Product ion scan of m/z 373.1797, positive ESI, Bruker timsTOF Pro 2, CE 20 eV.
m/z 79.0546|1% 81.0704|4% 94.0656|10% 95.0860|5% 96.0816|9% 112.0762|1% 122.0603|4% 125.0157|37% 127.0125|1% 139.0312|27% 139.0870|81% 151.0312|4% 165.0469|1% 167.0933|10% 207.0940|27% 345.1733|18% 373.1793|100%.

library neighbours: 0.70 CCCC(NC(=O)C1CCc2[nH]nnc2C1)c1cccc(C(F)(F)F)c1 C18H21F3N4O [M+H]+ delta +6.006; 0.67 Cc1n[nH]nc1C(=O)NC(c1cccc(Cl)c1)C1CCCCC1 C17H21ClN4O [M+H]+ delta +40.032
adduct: [M+H]+
formula: C20H25ClN4O
fragments: 207.0940 C13H16Cl+; 167.0933 C7H11N4O+; 151.0312 C9H8Cl+; 139.0312 C8H8Cl+; 125.0157 C7H6Cl+; 95.0860 C7H11+; 81.0704 C6H9+
groups: amide; benzene ring; aryl chloride
smiles: O=C(NC(c1cccc(Cl)c1)C1CCCCC1)C1CCc2[nH]nnc2C1
